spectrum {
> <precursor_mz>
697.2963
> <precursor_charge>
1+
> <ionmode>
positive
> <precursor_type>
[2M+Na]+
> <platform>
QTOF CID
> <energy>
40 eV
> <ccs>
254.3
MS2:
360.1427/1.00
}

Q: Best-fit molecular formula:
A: C18H19N5O2
Q: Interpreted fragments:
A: 360.1427 C18H19N5NaO2+
